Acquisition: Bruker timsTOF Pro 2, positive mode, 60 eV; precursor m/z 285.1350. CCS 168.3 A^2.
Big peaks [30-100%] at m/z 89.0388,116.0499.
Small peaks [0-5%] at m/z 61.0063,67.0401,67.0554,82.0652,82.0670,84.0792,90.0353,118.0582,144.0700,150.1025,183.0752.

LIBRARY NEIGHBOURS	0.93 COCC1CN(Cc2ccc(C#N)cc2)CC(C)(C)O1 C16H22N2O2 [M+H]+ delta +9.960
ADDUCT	[M+H-CH3OH]+
FORMULA	C16H20N4O3
SMILES	COC(=O)N1CCCC(NC(=O)NCc2ccc(C#N)cc2)C1
